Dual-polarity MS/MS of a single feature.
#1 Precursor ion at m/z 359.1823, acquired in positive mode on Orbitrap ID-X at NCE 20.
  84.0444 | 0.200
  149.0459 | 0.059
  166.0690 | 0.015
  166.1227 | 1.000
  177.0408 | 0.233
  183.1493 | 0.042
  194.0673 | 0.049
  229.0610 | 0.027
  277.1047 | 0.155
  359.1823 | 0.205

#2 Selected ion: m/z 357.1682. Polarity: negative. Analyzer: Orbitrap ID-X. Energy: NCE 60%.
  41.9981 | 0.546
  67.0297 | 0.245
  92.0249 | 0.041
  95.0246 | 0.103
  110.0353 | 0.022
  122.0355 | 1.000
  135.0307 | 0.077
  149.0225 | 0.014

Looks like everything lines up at 358.1750 from 359.1823 as [M+H]+, 358.1755 from 357.1682 as [M-H]- neutral.
formula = C17H22N6O3
fragments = from the [M+H]+ precursor, 277.1047 C11H13N6O3+, 177.0408 C7H5N4O2+, 166.1227 C10H16NO+, 149.0459 C6H5N4O+, 84.0444 C4H6NO+
smiles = C1CCCCC1N1CC(NC(=O)Cn2ncn3nccc3c2=O)CC1=O
